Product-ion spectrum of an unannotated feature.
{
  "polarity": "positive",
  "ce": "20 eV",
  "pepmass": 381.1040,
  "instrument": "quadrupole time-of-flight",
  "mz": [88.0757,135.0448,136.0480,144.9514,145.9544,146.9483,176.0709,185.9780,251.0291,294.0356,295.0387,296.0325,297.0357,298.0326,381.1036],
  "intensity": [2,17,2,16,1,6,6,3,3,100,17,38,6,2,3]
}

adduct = [M+H]+
neutral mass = 380.0961
neutral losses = C4H9NO (morpholine) to 294.0356
formula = C18H21ClN2O3S
rdbe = 9
groups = amide; methoxy; tertiary amine; benzene ring; morpholine; thiophene; aryl chloride
smiles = O1CCN(C(CNC(=O)c2ccc(Cl)s2)c2ccc(OC)cc2)CC1
name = 5-chloro-N-[2-(4-methoxyphenyl)-2-(morpholin-4-yl)ethyl]thiophene-2-carboxamide
